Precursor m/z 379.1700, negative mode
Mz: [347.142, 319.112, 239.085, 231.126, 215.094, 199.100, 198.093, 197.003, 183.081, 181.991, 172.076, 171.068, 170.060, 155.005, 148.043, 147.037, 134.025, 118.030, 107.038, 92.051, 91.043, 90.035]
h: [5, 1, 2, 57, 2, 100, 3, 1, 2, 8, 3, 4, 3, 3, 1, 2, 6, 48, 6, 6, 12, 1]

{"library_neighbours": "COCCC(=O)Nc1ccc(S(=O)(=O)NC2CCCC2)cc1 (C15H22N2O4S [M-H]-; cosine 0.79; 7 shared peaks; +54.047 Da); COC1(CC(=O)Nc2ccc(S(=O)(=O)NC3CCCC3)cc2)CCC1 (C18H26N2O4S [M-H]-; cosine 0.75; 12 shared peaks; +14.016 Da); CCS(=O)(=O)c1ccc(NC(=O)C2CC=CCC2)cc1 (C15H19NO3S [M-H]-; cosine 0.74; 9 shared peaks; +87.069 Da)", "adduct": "[M-H]-", "formula": "C19H28N2O4S", "fragments": "231.126 C14H17NO2-, 181.991 C7H4NO3S-, 118.030 C7H4NO-, 92.051 C6H6N-, 91.043 C6H5N-", "smiles": "COC1(C(=O)Nc2ccc(S(=O)(=O)NC3CCCC3)cc2)CCCCC1", "instrument": "Bruker timsTOF Pro 2", "collision_energy": "60 eV", "ccs": "198.4"}
